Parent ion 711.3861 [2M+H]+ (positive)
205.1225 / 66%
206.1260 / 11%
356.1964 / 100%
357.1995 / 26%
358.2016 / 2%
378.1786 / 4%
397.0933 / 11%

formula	C20H25N3O3
fragments	356.1964 C20H26N3O3+, 205.1225 C13H17O2+
smiles	COc1ccc(C2(C(=O)N3CCc4[nH]ncc4C3)CCCC2)cc1OC
instrument	Bruker timsTOF Pro 2
collision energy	stepped 20/40/60 eV
ccs	258.0
